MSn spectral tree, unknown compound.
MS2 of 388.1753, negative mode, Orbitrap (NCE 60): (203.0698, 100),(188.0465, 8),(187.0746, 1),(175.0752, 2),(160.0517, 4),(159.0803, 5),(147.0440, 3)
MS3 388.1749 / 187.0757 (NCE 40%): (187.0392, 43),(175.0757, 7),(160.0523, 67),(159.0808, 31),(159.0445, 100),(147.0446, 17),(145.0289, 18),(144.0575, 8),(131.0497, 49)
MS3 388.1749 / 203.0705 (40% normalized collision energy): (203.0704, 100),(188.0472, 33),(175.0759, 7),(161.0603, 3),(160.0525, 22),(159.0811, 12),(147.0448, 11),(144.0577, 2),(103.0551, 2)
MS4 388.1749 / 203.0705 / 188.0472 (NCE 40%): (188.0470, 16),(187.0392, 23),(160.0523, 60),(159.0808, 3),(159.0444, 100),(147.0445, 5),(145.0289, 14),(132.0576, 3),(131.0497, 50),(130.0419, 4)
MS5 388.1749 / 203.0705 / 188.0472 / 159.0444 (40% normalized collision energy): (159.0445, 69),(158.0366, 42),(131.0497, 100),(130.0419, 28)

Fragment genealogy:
C21H26NO6-, minus C9H15NO4 gives C12H11O2-
C21H26NO6-, minus C9H15NO3 gives C12H11O3-, minus CH3 gives C11H8O3-, minus CHO gives C10H7O2-
Adduct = [M-H]-
Formula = C21H27NO6
Class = Organic acids and derivatives / Carboxylic acids and derivatives
Name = EiM07-16861
Smiles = CCc1cc(=O)oc2c(C)c(OC(C)C(=O)NC(CC(C)C)C(=O)O)ccc12
